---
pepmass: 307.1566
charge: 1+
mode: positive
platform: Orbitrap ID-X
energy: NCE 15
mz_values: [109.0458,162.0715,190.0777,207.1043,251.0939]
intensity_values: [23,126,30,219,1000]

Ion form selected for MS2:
[M+H]+
Which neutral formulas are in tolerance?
C15H19FN4O2 (+0.4 ppm), C7H21ClF2N8O (-0.5 ppm), C17H23ClN2O (-1.9 ppm); 14 CHNOPSFCl formulas within 5 ppm
So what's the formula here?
C15H19FN4O2
Note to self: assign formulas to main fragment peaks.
251.0939 C11H12FN4O2+; 207.1043 C10H12FN4+; 190.0777 C10H9FN3+
Canonical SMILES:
CC(C)(C)OC(=O)NCc1cn(Cc2ccccc2F)nn1
